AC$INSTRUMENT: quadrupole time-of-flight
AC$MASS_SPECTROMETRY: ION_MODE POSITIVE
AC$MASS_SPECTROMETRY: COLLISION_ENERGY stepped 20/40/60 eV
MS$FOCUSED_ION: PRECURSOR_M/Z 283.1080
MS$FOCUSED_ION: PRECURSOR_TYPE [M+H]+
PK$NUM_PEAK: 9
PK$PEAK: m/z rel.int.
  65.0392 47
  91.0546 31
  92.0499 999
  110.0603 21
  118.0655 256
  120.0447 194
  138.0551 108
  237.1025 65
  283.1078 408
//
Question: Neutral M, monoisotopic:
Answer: 282.1004
Question: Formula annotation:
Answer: C16H14N2O3
Question: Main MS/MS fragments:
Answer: 237.1025 C15H13N2O+, 120.0447 C7H6NO+, 118.0655 C8H8N+, 92.0499 C6H6N+, 91.0546 C7H7+
Question: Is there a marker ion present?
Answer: 91.0546 = benzyl/tropylium
Question: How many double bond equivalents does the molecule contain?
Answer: 11
Question: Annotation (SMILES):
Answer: Cc1cccc(C(=O)N2CC(C(=O)O)c3ccccc32)n1
